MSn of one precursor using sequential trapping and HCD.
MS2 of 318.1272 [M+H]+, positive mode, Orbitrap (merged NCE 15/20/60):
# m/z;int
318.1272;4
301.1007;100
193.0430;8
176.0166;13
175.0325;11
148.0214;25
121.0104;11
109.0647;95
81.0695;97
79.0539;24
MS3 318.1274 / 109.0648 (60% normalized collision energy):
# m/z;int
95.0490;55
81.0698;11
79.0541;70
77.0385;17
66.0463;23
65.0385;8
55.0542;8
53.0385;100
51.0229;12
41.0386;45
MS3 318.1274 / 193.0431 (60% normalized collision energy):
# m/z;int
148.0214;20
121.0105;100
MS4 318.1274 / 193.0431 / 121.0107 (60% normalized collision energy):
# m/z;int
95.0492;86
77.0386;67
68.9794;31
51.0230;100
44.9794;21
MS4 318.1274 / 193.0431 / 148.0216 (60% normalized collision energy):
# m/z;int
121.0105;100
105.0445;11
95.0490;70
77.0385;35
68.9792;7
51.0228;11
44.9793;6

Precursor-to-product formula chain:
C16H20N3O2S+, minus C9H11N3OS gives C7H9O+
C16H20N3O2S+, minus C7H11NO gives C9H9N2OS+, minus CH3NO gives C8H6NS+
1. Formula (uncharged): C16H19N3O2S
2. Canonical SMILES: NC(=O)C1CCCCC1NC(=O)Cc1nsc2ccccc12
